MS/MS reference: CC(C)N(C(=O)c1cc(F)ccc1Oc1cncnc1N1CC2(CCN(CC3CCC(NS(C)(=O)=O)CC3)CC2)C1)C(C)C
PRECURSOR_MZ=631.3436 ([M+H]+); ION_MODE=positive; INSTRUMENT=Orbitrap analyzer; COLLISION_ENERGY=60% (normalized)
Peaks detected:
55.0541 6 C4H7+
58.0650 9 C3H8N+
67.0541 28 C5H7+
79.0541 6 C6H7+
81.0697 12 C6H9+
82.0649 13 C5H8N+
93.0697 14 C7H9+
95.0854 87 C7H11+
96.0807 23 C6H10N+
109.0884 10
110.0963 100 C7H12N+
124.1120 22 C8H14N+
138.0350 7
190.0302 16
232.0523 23 C11H7FN3O2+
244.0524 22 C12H7FN3O2+
262.0630 12
299.1798 9
341.1419 41 C18H18FN4O2+
530.2245 9 C26H33FN5O4S+
